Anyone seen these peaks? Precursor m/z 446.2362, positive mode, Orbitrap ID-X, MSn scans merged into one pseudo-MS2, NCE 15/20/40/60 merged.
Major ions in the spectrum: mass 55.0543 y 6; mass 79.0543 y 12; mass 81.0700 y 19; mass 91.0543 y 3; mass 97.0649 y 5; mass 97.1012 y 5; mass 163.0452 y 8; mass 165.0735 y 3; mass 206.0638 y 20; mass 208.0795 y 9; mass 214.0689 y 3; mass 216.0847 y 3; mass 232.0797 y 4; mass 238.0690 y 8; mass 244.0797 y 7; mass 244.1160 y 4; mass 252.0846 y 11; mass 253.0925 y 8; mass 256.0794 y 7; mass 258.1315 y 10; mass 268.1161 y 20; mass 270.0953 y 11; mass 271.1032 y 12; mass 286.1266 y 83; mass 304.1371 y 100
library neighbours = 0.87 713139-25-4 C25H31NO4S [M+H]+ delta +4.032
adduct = [M+H]+
neutral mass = 445.2287
candidate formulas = C25H35NO4S (+0.5 ppm), C20H42Cl2NO3P (+2.2 ppm), C26H28FN5O (+2.5 ppm); 49 CHNOPSFCl formulas within 5 ppm
formula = C25H35NO4S
class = Thiophene carboxylic acids and derivatives
groups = carboxylic acid, amide, alcohol, thiophene, alkyne
smiles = CC1CCC(C(=O)N(c2cc(C#CC(C)(C)C)sc2C(=O)O)C2CCC(O)CC2)CC1
name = Lomibuvir
